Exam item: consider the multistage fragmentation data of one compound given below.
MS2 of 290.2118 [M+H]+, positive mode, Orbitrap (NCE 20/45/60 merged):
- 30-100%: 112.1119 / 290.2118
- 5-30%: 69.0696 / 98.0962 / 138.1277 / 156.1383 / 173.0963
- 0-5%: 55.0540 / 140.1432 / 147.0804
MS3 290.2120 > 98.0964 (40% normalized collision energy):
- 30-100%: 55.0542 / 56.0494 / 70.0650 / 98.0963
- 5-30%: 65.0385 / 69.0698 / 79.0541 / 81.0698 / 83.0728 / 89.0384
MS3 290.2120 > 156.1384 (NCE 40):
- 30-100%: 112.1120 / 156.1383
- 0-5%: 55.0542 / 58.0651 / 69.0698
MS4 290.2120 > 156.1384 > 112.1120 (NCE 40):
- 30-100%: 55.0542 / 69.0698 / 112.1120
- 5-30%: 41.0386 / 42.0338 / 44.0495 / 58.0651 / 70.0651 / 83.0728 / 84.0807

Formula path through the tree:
C18H28NO2+ -(C12H16O2)-> C6H12N+
C18H28NO2+ -(C9H10O)-> C9H18NO+ -(C2H4O)-> C7H14N+
formula	C18H27NO2
smiles	CC1CCCN(CC(O)COc2ccc3c(c2)CCC3)C1
